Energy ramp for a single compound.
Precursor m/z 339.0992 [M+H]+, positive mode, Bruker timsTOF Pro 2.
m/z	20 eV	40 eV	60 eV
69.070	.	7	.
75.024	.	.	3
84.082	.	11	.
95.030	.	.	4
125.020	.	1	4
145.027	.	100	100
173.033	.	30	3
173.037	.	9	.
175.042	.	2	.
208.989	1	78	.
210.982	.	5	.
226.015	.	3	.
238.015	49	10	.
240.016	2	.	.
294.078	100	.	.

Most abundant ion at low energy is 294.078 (C12H15F3NO2S+); at high energy it is 145.027 (C7H4F3+).
fragments	294.078 C12H15F3NO2S+, 238.015 C8H7F3NO2S+, 208.989 C7H4F3O2S+, 145.027 C7H4F3+, 84.082 C5H10N+
formula	C13H17F3N2O3S
smiles	CCC(C)C(NS(=O)(=O)c1cccc(C(F)(F)F)c1)C(N)=O
